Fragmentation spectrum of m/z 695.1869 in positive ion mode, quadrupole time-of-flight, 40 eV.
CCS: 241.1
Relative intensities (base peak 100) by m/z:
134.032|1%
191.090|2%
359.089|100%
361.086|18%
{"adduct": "[2M+Na]+", "neutral_mass": "336.0989", "precursor_ion": "C30H34Cl2N8NaO6+", "formula": "C15H17ClN4O3", "groups": "amide; benzene ring; morpholine; aryl chloride", "smiles": "Cn1cnnc1C1CN(C(=O)COc2ccccc2Cl)CCO1"}
